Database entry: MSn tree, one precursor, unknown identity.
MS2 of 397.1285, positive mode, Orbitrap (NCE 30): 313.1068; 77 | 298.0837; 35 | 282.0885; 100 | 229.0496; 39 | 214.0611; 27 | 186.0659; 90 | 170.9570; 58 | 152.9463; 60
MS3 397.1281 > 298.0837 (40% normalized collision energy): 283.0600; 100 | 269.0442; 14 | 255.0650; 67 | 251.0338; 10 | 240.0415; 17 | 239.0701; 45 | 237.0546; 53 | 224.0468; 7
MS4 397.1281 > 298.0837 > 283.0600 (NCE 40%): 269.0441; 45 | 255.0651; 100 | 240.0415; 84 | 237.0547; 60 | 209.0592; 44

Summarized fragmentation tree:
C22H21O7+ -(C5H7O2)-> C17H14O5+ -(CH3)-> C16H11O5+
Adduct	[M+H-H2O]+
Formula	C22H22O8
Class	Lignan lactones / Podophyllotoxins
Np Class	Shikimates and Phenylpropanoids > Lignans
Smiles	O(C)c1cc(C2c3cc4c(cc3C(O)C3COC(=O)C23)OCO4)cc(OC)c1OC
Name	podophyllotoxin
